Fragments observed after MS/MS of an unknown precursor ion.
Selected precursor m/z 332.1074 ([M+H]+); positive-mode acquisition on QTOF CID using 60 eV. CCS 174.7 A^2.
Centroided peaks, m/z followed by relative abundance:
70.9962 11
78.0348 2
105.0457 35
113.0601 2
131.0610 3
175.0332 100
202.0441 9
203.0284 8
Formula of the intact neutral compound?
C16H17N3O3S
Which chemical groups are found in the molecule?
ester; amide; pyridine; thiazole
Give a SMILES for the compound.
O=C(Cc1csc(-c2ccccn2)n1)NCCOC(=O)C1CC1
